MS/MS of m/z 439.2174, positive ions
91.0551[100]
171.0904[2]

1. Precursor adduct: [M+H]+
2. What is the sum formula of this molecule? C24H30N4O2S
3. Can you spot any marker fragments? 91.0551 = benzyl/tropylium
4. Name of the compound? 3-{[(1-benzyl-1H-imidazol-2-yl)methyl]amino}-N-cyclohexyl-N-methylbenzene-1-sulfonamide
5. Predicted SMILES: CN(C1CCCCC1)S(=O)(=O)c1cccc(NCc2nccn2Cc2ccccc2)c1
6. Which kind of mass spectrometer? Bruker timsTOF Pro 2
7. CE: 60 eV
8. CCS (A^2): 207.6
